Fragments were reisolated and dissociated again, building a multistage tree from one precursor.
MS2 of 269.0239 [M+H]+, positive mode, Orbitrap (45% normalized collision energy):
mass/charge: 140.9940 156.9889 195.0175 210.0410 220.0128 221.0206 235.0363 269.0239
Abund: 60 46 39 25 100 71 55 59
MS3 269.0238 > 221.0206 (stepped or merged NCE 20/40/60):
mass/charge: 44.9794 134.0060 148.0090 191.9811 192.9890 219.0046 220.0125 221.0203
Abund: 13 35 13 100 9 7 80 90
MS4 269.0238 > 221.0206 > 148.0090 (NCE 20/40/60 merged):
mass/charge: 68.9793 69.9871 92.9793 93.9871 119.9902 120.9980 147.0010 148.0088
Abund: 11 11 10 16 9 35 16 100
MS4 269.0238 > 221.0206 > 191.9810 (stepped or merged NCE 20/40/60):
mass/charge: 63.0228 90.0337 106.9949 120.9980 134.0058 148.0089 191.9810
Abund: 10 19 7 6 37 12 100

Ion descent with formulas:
C11H13N2S3+ -(CH4S)-> C10H9N2S2+ -(C2H5)-> C8H4N2S2+
Formula	C11H12N2S3
Smiles	CSc1nc2sc3c(c2c(=S)[nH]1)CCCC3
